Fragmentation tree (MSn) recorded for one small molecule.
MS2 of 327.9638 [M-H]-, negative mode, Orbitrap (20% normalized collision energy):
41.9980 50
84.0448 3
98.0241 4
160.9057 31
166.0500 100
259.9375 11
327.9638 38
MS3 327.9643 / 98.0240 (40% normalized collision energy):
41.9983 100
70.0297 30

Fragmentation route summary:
C12H11BrNO3S-, minus C8H7BrOS gives C4H4NO2-
Formula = C12H12BrNO3S
Smiles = CC(O)(CNC(=O)c1cc(Br)cs1)c1ccco1
